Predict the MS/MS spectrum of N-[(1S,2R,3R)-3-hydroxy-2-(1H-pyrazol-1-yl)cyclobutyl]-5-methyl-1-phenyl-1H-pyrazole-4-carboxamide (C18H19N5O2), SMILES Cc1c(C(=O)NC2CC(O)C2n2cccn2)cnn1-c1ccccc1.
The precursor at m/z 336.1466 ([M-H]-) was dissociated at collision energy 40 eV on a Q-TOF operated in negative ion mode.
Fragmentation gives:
67.0314 = 8 (C3H3N2-)
80.0491 = 5 (C5H6N-)
90.0354 = 2 (C6H4N-)
91.0323 = 3
92.0511 = 65 (C6H6N-)
106.0405 = 3 (C5H4N3-)
107.0614 = 9 (C6H7N2-)
116.0496 = 11
133.0632 = 3
135.0589 = 2
141.0448 = 20 (C9H5N2-)
157.0767 = 100 (C10H9N2-)
183.0551 = 7 (C11H7N2O-)
196.0734 = 3
200.0921 = 3 (C10H10N5-)
210.0673 = 57 (C12H8N3O-)
210.1060 = 4
